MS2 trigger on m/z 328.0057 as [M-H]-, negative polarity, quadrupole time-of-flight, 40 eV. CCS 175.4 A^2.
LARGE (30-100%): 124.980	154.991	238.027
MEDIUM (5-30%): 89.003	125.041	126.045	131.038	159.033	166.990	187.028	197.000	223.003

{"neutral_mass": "329.0125", "precursor_ion": "C13H11ClNO5S-", "fragments": "238.027 C11H9ClNO3-; 154.991 C7H4ClO2-; 124.980 C6H2ClO-", "formula": "C13H12ClNO5S", "rdbe": "8", "groups": "carboxylic acid; amide; thioether; benzene ring; aryl chloride", "smiles": "O=C(NC1(C(=O)O)CCSC1)c1cc(Cl)c2c(c1)OCO2", "name": "3-(7-chloro-1,3-dioxaindane-5-amido)thiolane-3-carboxylic acid"}
